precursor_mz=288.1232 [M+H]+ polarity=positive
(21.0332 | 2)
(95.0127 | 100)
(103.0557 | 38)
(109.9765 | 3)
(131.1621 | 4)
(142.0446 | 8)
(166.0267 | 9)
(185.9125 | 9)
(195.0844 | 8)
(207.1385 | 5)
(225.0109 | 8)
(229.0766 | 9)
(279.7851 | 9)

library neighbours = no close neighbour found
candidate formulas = C16H17NO4 (+0.6 ppm), C14H22FNS2 (-6.4 ppm), C6H19Cl2N9 (+6.5 ppm), C9H22FN3O2S2 (+7.6 ppm), C9H22NO7P (+8.8 ppm); 30 CHNOPSFCl formulas within 10 ppm
formula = C16H17NO4
fragments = 103.0557 C8H7+, 95.0127 C5H3O2+
rdbe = 9
groups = carboxylic acid, amide, benzene ring, furan
smiles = c1cccc(CC(C(=O)O)N(CC)C(=O)c2ccoc2)c1
instrument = Bruker timsTOF Pro 2
collision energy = 60 eV
ccs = 234.7
